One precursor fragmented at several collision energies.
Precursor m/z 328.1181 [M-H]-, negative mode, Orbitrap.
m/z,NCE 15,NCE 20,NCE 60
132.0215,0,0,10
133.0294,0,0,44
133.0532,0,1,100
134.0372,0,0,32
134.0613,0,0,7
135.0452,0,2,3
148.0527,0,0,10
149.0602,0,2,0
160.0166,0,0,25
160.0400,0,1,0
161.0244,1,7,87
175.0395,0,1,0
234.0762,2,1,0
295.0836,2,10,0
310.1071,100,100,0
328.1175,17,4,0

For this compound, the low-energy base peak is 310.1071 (C18H16NO4-) and the high-energy base peak is 133.0532 (C8H7NO-).
Q: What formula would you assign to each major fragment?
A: 310.1071 C18H16NO4-, 161.0244 C9H5O3-, 160.0166 C9H4O3-, 134.0372 C8H6O2-, 133.0532 C8H7NO-, 133.0294 C8H5O2-, 132.0215 C8H4O2-
Q: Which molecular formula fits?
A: C18H19NO5
Q: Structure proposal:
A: N(CC(O)c1ccc(O)cc1)C(=O)C=Cc1ccc(O)c(OC)c1
Q: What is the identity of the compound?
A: N-Feruloyloctopamine
Q: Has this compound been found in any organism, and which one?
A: Solanum melongena, Caroxylon tetrandrum, Solanum tuberosum, among others
